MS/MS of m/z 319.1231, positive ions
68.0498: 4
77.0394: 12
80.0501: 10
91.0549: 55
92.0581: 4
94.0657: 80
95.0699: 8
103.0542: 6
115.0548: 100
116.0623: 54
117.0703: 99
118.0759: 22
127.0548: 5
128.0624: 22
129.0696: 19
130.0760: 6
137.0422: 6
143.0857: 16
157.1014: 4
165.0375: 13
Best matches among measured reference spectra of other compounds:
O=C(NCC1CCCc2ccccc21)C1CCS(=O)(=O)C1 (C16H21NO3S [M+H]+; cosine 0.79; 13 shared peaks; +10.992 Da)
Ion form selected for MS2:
[M+H]+
State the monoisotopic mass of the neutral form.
318.1150
Which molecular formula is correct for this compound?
C15H18N4O2S
Exercise: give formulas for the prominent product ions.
165.0375 C9H9OS+, 117.0703 C9H9+, 116.0623 C9H8+, 115.0548 C9H7+, 91.0549 C7H7+
Note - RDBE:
9
Annotated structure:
CC(c1nnnn1C1CC1)S(=O)(=O)c1ccc2c(c1)CCC2
Assigned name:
1-cyclopropyl-5-[1-(2,3-dihydro-1H-indene-5-sulfonyl)ethyl]-1H-1,2,3,4-tetrazole
Which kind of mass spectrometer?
Bruker timsTOF Pro 2
Collision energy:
60 eV
Collision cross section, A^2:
172.4
